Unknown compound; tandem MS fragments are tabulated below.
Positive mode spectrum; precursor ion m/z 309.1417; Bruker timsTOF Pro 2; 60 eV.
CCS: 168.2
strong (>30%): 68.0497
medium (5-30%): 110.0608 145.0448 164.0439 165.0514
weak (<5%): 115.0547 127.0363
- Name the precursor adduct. [M+H]+
- What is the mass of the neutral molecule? 308.1336
- Parent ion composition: C16H19F2N2O2+
- Which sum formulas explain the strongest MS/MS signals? 165.0514 C10H7F2+, 164.0439 C10H6F2+, 145.0448 C10H6F+, 127.0363 C7H5F2+, 68.0497 C4H6N+
- How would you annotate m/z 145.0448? C10H6F+
- Fragment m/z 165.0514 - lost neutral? C6H12N2O2
- Formula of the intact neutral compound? C16H18F2N2O2
- Compute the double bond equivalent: 8
- Annotated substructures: alcohol; tertiary amine; benzene ring; pyrrolidine; aryl fluoride
- Resolved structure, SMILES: Cc1noc(C)c1CN1CC(O)CC1c1ccc(F)c(F)c1
